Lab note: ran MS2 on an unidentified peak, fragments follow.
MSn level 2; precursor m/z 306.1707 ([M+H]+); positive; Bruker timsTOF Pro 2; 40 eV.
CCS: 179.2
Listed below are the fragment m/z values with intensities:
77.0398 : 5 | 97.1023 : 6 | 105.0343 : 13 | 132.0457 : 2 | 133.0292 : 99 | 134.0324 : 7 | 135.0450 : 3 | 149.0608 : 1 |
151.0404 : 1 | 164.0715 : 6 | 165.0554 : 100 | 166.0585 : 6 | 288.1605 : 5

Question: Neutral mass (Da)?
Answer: 305.1627
Question: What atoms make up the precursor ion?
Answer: C17H24NO4+
Question: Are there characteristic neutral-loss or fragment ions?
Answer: 135.0450 = methylenedioxybenzyl or methoxybenzoyl, 105.0343 = benzoyl, 77.0398 = phenyl
Question: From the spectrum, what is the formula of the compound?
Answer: C17H23NO4
Question: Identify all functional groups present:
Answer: carboxylic acid; amide; methoxy; benzene ring
Question: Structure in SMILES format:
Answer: COc1ccc(CNC(=O)C2CCCC(C)C2)cc1C(=O)O
